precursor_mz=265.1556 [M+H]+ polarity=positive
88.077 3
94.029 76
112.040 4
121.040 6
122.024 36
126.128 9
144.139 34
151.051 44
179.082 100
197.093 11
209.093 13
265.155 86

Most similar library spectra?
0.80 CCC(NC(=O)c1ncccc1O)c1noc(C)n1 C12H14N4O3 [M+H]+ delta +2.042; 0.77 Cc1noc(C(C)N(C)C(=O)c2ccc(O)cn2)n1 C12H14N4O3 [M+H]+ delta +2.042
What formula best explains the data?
C14H20N2O3
Determine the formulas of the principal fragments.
179.082 C9H11N2O2+, 151.051 C7H7N2O2+, 144.139 C8H18NO+, 122.024 C6H4NO2+, 94.029 C5H4NO+
What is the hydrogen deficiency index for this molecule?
6
Functional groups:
amide; pyridine
What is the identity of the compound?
2-[2-(propan-2-yl)-1,4-oxazepane-4-carbonyl]pyridin-3-ol
Structure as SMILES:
CC(C)C1CN(C(=O)c2ncccc2O)CCCO1
Instrument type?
Bruker timsTOF Pro 2
Which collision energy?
20/40/60 eV combined
Collision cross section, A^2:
157.6
